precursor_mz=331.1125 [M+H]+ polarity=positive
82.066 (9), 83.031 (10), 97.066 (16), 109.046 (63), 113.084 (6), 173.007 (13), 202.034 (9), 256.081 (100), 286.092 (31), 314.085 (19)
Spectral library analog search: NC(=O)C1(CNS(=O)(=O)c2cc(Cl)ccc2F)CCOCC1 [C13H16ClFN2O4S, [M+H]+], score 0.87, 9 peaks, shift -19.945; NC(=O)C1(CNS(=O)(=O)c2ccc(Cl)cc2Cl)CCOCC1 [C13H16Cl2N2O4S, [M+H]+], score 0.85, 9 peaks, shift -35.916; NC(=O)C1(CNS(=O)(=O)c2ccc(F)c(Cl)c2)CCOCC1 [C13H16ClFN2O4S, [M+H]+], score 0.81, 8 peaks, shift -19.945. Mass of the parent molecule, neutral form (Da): 330.1050. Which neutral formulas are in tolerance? C15H23O4PS (-0.7 ppm), C14H19FN2O4S (+0.8 ppm), C16H23ClO3S (-1.3 ppm), C19H16F2O3 (-4.6 ppm), C13H22F3O2PS (+6.7 ppm); 71 CHNOPSFCl formulas within 10 ppm. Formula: C14H19FN2O4S. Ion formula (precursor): C14H20FN2O4S+. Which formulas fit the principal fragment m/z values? 286.092 C13H17FNO3S+, 256.081 C12H15FNO2S+, 109.046 C7H6F+. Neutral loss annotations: CH3NO (formamide (or NH3 + CO)) to 286.092. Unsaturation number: 6. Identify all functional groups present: amide; sulfonamide; benzene ring; aryl fluoride. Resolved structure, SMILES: Cc1ccc(F)cc1S(=O)(=O)NCC1(C(N)=O)CCOCC1. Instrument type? Bruker timsTOF Pro 2. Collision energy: 20/40/60 eV combined. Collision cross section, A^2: 173.4.
